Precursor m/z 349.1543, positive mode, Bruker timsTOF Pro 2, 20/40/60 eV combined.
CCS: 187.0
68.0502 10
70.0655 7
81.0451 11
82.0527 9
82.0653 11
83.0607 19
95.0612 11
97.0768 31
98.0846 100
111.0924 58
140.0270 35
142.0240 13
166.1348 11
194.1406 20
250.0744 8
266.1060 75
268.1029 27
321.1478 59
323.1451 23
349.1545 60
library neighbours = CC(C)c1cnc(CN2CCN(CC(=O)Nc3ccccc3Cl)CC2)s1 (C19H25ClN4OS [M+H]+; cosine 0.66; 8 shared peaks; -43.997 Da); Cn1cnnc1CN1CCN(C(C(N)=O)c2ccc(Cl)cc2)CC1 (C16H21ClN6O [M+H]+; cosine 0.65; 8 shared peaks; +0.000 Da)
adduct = [M+H]+
formula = C16H21ClN6O
precursor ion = C16H22ClN6O+
smiles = Cn1nncc1CN1CCN(CC(=O)Nc2ccccc2Cl)CC1
